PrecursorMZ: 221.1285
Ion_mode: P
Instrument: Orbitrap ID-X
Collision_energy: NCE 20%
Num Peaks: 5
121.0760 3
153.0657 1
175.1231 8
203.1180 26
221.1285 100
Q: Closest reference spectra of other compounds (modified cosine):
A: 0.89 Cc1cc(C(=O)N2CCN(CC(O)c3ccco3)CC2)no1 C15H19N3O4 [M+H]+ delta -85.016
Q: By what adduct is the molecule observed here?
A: [M+H]+
Q: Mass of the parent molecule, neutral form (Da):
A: 220.1212
Q: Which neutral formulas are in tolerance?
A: C12H16N2O2 (+0.2 ppm), C7H17ClN6 (+4.1 ppm), C9H17FN2O3 (-5.0 ppm)
Q: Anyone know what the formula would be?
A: C12H16N2O2
Q: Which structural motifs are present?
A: carboxylic acid, pyridine, piperidine
Q: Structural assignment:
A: Cc1ccc(N2CCC(C(=O)O)CC2)nc1
